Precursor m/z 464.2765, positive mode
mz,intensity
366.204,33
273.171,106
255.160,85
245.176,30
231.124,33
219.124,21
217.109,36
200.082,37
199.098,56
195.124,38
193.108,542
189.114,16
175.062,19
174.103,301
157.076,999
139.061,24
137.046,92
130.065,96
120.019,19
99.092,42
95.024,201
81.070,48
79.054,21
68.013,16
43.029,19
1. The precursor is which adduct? [M+H]+
2. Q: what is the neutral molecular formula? C25H33N7O2
3. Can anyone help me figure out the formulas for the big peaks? 273.171 C15H21N4O+, 255.160 C15H19N4+, 193.108 C9H13N4O+, 174.103 C10H12N3+, 157.076 C10H9N2+
4. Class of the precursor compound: Imidazoles
5. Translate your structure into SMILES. CCCCNc1ncc(C(=O)NCc2ccc(-n3ccnc3)cc2)c(NC2CCC(O)CC2)n1
6. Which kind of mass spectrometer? Orbitrap ID-X
7. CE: NCE 60%
